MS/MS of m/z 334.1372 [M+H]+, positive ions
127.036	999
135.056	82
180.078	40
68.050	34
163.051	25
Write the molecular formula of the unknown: C17H17F2N3O2
Which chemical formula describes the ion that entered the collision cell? C17H18F2N3O2+
Putative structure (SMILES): CCC(NC(=O)c1cc(=O)[nH]c(C2CC2)n1)c1cc(F)ccc1F
Which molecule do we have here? 2-cyclopropyl-N-[1-(2,5-difluorophenyl)propyl]-6-oxo-1,6-dihydropyrimidine-4-carboxamide
Which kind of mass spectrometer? Bruker timsTOF Pro 2
Which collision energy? 40 eV
CCS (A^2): 185.2
